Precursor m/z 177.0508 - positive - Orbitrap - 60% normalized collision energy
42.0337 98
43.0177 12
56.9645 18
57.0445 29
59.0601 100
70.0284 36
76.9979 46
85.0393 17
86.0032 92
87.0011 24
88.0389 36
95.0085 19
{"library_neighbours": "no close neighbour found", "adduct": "[M+H]+", "neutral_mass": "176.0433", "candidate_formulas": "C5H8N2O5 (+1.1 ppm), C11H6F2 (-1.3 ppm), C6H12N2S2 (-3.8 ppm); 4 CHNOPSFCl formulas within 5 ppm", "formula": "C5H8N2O5", "np_class": "Amino acids and Peptides; Small peptides; Aminoacids", "smiles": "NC(CNC(=O)C(=O)O)C(=O)O", "name": "Dencichin"}
